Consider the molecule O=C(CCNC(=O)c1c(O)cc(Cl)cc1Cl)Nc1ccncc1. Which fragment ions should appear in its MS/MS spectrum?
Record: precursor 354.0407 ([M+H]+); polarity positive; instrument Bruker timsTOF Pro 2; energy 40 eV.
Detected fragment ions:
strong (>30%): 95.0610 188.9509
medium (5-30%): 96.0448 137.0709 149.0712 166.0983
weak (<5%): 107.0603
